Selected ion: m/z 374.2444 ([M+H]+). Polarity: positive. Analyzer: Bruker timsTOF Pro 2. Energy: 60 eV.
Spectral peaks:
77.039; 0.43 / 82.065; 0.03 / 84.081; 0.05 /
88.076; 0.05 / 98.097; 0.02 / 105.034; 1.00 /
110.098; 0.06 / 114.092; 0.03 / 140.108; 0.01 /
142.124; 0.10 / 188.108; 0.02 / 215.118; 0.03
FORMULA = C21H31N3O3
SMILES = COCCN1CCC(NC(=O)C2CCCN(C(=O)c3ccccc3)C2)CC1
